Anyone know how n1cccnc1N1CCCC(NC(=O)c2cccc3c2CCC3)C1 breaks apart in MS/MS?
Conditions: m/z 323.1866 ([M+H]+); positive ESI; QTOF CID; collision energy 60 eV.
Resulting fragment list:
major (>30%): m/z 91.055 [C7H7+]	115.054 [C9H7+]	117.070 [C9H9+]
moderate (5-30%): m/z 108.056 [C5H6N3+]	134.072 [C7H8N3+]	145.065 [C10H9O+]
minor (<5%): m/z 79.030 [C4H3N2+]	162.103 [C9H12N3+]
Collision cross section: 178.1
